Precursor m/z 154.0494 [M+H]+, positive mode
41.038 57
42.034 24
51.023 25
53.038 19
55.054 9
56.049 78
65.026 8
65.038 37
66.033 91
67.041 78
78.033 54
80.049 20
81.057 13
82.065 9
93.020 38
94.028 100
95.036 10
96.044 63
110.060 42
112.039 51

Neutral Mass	153.0426
Formula	C7H7NO3
Fragments	112.039 C5H6NO2+; 110.060 C6H8NO+; 96.044 C5H6NO+; 94.028 C5H4NO+; 93.020 C5H3NO+; 78.033 C5H4N+; 67.041 C4H5N+; 66.033 C4H4N+
Smiles	Cn1c(C(=O)O)cccc1=O
Name	1-Methyl-6-oxo-1,6-dihydropyridine-2-carboxylic acid
Instrument	Orbitrap ID-X
Collision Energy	NCE 60%
